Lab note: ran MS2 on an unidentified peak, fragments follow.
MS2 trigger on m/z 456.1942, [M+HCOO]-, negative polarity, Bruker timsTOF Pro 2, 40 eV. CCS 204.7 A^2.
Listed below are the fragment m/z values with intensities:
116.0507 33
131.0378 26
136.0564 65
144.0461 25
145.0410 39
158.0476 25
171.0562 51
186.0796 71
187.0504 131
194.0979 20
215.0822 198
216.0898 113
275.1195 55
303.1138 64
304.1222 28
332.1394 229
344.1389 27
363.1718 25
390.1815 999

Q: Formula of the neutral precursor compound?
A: C23H26FN3O3
Q: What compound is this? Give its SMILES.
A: O=C(NC1CC1)c1cccc(CNC(=O)C(c2ccccc2F)N2CCOCC2)c1
Q: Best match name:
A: N-cyclopropyl-3-{[2-(2-fluorophenyl)-2-(morpholin-4-yl)acetamido]methyl}benzamide
